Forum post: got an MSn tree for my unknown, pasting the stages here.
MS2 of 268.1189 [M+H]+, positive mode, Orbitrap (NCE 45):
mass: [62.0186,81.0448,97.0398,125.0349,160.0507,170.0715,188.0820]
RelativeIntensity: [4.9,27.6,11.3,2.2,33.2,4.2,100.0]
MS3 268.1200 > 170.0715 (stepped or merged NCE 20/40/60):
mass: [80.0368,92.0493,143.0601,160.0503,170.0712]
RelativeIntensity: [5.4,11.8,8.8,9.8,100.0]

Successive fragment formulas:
C14H14N5O+ -(C4H6N2O)-> C10H8N3+
From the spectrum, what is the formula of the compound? C14H13N5O
What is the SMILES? CCn1c(NC(=O)c2cnccn2)nc2ccccc21
